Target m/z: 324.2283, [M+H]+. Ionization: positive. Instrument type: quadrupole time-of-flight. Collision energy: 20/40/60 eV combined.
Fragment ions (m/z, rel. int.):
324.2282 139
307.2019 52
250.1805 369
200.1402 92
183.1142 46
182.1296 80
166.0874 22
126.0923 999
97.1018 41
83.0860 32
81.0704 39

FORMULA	C17H29N3O3
SMILES	NC(=O)CNC(=O)C1CCC(NC(=O)CC2CCCCC2)CC1
NAME	2-{[4-(2-cyclohexylacetamido)cyclohexyl]formamido}acetamide
